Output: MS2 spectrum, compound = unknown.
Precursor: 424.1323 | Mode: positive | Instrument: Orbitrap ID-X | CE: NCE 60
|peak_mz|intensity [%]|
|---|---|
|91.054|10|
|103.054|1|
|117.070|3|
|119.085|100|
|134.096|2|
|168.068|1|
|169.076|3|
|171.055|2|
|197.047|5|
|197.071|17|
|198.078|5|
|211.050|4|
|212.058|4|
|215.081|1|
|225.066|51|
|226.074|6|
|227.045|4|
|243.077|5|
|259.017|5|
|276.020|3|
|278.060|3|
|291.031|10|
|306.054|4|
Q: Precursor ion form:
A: [M+H]+
Q: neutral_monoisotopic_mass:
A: 423.1253
Q: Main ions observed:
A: 259.017 C12H7N2O3S+; 226.074 C13H10N2O2+; 225.066 C13H9N2O2+; 212.058 C12H8N2O2+; 197.071 C12H9N2O+; 197.047 C12H7NO2+; 119.085 C9H11+; 91.054 C7H7+
Q: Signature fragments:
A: 91.054 = benzyl/tropylium
Q: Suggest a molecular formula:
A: C22H21N3O4S
Q: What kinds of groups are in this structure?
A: lactam; sulfonamide; benzene ring; pyridine
Q: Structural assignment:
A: Cc1ccc(CNS(=O)(=O)c2ccc3c(c2)C(=O)N(C)c2ncccc2O3)cc1C
